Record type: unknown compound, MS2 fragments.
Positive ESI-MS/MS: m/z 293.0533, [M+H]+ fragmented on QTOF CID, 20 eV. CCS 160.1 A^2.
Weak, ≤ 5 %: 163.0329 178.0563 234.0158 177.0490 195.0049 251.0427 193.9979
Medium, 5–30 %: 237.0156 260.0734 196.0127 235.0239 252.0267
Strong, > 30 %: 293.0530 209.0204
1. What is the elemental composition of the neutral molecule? C12H12N4OS2
2. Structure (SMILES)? Cc1nnc(CSc2ncnc3sc(C)c(C)c23)o1
